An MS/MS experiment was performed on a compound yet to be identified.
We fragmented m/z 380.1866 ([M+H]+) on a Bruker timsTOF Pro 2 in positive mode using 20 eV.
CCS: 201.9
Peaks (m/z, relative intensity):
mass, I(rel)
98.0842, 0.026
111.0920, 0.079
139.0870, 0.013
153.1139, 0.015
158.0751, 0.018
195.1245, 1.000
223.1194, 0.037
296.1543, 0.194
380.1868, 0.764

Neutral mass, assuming [M+H]+: 380.1866 - 1.0073 = 379.1793 Da.
10 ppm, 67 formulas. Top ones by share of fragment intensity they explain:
C16H25N7O2S +0.7 ppm, 100%
C14H27FN5O4P +2.3 ppm, 100%
C13H26FN7O3S -2.3 ppm, 100%
C13H23F2N7O4 +3.6 ppm, 100%
C15H29N3O6S +4.3 ppm, 100%
Explained-intensity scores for C16H25N7O2S and C13H23F2N7O4 are indistinguishable; the molecular formula is C16H25N7O2S (+0.7 ppm, RDBE 8).
Sub-formulas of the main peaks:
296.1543 C13H22N5OS+, loss of C3H4N2O
223.1194 C10H15N4O2+, loss of C6H11N3S
195.1245 C9H15N4O+, loss of C7H11N3OS
111.0920 C6H11N2+, loss of C10H15N5O2S
Substructures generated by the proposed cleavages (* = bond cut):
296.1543 *CN1CCN(CC(=O)Nc2nnc(CCCC)s2)CC1
223.1194 *C(=O)CN1CCN(Cc2noc(C)n2)CC1
195.1245 *CN1CCN(Cc2noc(C)n2)CC1
111.0920 *CN1CCN(C*)CC1
Best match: N-(5-butyl-1,3,4-thiadiazol-2-yl)-2-{4-[(5-methyl-1,2,4-oxadiazol-3-yl)methyl]piperazin-1-yl}acetamide (C16H25N7O2S), SMILES CCCCc1nnc(NC(=O)CN2CCN(Cc3noc(C)n3)CC2)s1
